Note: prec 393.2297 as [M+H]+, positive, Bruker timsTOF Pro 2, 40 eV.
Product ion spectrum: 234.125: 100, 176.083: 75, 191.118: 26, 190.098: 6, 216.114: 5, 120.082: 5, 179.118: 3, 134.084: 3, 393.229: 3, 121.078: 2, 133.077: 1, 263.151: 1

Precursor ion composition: C23H29N4O2+
Peak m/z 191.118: C11H15N2O+
Q: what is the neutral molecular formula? C23H28N4O2
Rings/DBs: 12
Structural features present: aniline nitrogen, urea, benzene ring, pyridine, morpholine
Translate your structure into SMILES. CC1CN(c2ccc(CNC(=O)N3CC=C(c4ccccc4)CC3)cn2)CCO1
